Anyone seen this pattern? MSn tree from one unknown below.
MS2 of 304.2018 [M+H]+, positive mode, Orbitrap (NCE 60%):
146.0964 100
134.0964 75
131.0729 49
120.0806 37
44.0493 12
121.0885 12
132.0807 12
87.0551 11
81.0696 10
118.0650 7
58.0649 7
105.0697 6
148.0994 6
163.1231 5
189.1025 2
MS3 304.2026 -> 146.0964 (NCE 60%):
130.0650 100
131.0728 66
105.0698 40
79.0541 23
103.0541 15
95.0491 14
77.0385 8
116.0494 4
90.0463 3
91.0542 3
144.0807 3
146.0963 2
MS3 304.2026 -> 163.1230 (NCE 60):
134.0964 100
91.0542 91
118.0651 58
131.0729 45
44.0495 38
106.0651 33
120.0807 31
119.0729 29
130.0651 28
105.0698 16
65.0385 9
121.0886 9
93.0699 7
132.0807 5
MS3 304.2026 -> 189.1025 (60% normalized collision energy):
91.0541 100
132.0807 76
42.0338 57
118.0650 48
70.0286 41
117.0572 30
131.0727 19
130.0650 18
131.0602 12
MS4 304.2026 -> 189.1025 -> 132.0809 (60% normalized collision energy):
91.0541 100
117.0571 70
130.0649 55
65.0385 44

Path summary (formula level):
C17H26N3O2+ -(C7H14N2O2)-> C10H12N+
C17H26N3O2+ -(C7H11NO2)-> C10H15N2+
C17H26N3O2+ -(C6H13NO)-> C11H13N2O+ -(C2H3NO)-> C9H10N+
Formula: C17H25N3O2
Smiles: CN1CCN(C(=O)NC2CCC(O)CC2)Cc2ccccc21
Name: 1-methyl-N-[(1r,4r)-4-hydroxycyclohexyl]-2,3,4,5-tetrahydro-1H-1,4-benzodiazepine-4-carboxamide
